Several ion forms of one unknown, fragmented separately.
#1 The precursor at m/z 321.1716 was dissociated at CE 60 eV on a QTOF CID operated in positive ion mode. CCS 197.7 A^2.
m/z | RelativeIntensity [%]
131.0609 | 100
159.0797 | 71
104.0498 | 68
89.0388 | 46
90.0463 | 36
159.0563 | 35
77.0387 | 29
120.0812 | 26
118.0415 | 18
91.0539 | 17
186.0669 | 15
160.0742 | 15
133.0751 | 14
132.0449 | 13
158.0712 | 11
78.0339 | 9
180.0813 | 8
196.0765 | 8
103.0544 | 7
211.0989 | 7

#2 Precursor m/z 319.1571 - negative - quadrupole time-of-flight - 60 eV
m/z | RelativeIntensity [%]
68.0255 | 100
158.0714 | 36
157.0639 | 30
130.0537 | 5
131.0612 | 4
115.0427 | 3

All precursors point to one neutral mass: 320.1643 from 321.1716 as [M+H]+, 320.1644 from 319.1571 as [M-H]-.
{"formula": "C19H20N4O", "fragments": "from the [M+H]+ precursor, 120.0812 C8H10N+; 104.0498 C7H6N+; 90.0463 C7H6+; 89.0388 C7H5+; 77.0387 C6H5+", "smiles": "Cc1cc(C(=O)Nc2ccc(C(C)C)cc2)ccc1-n1cncn1"}
